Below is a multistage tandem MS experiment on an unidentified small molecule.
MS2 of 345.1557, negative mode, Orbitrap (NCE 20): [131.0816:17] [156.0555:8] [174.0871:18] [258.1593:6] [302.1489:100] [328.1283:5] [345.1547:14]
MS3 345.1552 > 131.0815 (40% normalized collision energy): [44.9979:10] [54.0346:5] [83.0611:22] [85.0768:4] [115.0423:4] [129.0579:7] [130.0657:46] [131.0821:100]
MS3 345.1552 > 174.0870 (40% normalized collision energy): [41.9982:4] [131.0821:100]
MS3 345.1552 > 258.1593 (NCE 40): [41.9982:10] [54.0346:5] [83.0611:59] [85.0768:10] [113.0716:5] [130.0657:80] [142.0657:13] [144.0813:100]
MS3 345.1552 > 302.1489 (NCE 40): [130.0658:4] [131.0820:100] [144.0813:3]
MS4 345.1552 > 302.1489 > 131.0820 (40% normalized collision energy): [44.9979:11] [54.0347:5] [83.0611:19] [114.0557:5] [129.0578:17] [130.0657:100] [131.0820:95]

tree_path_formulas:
C17H21N4O4- -(C11H9NO)-> C6H12N3O3-
C17H21N4O4- -(C2HNO3)-> C15H20N3O-
C17H21N4O4- -(CHNO)-> C16H20N3O3- -(C11H9NO)-> C5H11N2O2-
Question: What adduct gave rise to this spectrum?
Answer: [M-H]-
Question: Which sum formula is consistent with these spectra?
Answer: C17H22N4O4
Question: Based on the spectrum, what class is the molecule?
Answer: Organic acids and derivatives > Carboxylic acids and derivatives > Amino acids, peptides, and analogues
Question: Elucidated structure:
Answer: Cc1cccc2c1ccn2CC(=O)NC(CCCNC(N)=O)C(=O)O
